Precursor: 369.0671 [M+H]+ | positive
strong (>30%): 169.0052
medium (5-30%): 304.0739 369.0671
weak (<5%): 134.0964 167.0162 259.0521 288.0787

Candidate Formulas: C16H17ClN2O4S (+0.2 ppm), C14H10F6N2O3 (+0.7 ppm), C9H8F4N8O4 (-1.7 ppm), C12H16O13 (+2.0 ppm); 89 CHNOPSFCl formulas within 5 ppm
Formula: C16H17ClN2O4S
Precursor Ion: C16H18ClN2O4S+
Fragments: 259.0521 C15H12ClO2+; 169.0052 C8H6ClO2+
Class: Benzenoids > Benzene and substituted derivatives > Benzenesulfonamides
Groups: amide; methoxy; sulfonamide; benzene ring; aryl chloride
Smiles: COc1ccc(Cl)cc1C(=O)NCCc1ccc(S(N)(=O)=O)cc1
Instrument: Orbitrap ID-X
Collision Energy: NCE 20%
